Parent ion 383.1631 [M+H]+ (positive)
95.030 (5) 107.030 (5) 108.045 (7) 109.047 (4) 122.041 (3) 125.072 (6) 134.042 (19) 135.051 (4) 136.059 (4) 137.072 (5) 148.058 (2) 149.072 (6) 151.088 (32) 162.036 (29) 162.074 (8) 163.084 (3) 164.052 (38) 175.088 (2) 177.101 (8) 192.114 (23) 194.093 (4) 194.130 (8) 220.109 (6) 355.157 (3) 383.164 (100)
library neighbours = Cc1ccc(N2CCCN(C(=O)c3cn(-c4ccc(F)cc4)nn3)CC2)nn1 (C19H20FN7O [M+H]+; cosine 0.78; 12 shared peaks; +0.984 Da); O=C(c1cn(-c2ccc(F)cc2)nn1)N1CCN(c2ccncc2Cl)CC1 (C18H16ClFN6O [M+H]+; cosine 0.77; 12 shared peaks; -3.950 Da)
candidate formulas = C19H19FN6O2 (+1.2 ppm), C15H28Cl2F4N2 (-1.9 ppm), C13H26F4N2O4S (+2.3 ppm), C15H27FN2O6S (-4.1 ppm), C11H26ClF3N6OS (+7.5 ppm); 107 CHNOPSFCl formulas within 10 ppm
formula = C19H19FN6O2
smiles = COc1ccnc(N2CCN(C(=O)c3cn(-c4ccc(F)cc4)nn3)CC2)c1
instrument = Bruker timsTOF Pro 2
collision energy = stepped 20/40/60 eV
ccs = 191.2
